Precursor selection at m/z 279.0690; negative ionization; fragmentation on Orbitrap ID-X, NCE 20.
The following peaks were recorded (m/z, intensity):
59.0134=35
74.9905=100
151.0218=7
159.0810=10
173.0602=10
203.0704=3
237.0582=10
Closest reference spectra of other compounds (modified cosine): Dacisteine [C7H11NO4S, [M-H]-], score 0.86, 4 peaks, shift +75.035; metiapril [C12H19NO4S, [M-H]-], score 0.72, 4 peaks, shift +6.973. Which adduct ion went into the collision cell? [M-H]-. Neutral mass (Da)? 280.0769. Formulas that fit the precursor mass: C14H16O4S (-2.3 ppm), C7H16N6O2S2 (-4.8 ppm), C18H8N4 (+4.9 ppm); 18 CHNOPSFCl formulas within 5 ppm. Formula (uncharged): C14H16O4S. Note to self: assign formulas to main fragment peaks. 237.0582 C12H13O3S-; 173.0602 C11H9O2-; 159.0810 C11H11O-; 74.9905 C2H3OS-; 59.0134 C2H3O2-. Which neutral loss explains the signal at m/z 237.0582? C2H2O. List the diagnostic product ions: 59.0134 = acetate or sugar cross-ring ion. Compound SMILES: CC(=O)SCC(CC(=O)c1ccc(C)cc1)C(=O)O. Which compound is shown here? Esonarimod.
